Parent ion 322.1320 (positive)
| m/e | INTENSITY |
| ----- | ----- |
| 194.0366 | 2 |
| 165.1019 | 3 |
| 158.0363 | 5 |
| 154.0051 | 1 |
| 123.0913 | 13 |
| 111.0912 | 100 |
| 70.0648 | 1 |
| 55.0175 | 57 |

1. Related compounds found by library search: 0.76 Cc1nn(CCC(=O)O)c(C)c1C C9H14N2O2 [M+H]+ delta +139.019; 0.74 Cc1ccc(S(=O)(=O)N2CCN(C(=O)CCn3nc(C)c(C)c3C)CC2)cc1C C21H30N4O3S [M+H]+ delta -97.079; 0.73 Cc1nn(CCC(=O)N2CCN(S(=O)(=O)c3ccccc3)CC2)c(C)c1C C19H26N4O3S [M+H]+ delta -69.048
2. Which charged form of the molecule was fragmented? [M+H]+
3. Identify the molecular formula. C16H20ClN3O2
4. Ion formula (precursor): C16H21ClN3O2+
5. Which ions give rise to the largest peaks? 123.0913 C7H11N2+; 111.0912 C6H11N2+; 55.0175 C3H3O+
6. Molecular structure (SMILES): COc1ccc(Cl)cc1NC(=O)CCn1nc(C)c(C)c1C
7. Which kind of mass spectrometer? Orbitrap ID-X
8. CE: NCE 60%
